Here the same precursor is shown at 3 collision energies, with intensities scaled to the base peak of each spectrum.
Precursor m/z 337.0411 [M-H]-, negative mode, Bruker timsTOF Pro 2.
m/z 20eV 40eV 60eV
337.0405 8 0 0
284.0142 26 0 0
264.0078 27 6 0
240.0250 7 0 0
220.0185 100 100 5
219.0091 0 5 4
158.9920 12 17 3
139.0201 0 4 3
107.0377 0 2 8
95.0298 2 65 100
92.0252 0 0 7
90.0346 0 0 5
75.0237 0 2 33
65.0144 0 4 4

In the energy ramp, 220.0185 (C9H6N3O2S-) starts as the base peak and 95.0298 (C6H4F-) ends as it.
1. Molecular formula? C13H11FN4O4S
2. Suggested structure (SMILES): N#CCCn1ccc(NS(=O)(=O)c2ccc(C(=O)O)cc2F)n1
3. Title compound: 4-{[1-(2-cyanoethyl)-1H-pyrazol-3-yl]sulfamoyl}-3-fluorobenzoic acid
